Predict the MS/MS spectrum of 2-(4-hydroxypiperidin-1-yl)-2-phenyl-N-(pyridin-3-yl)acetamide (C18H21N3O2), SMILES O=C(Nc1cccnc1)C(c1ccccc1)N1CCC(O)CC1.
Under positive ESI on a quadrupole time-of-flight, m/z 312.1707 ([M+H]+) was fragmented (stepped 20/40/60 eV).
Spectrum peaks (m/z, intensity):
strong (>30%): 91.055 183.092 190.123 211.087 312.171
medium (5-30%): 78.034 102.092 105.045 133.040 181.076 182.084
weak (<5%): 294.161
Ion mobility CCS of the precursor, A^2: 179.5
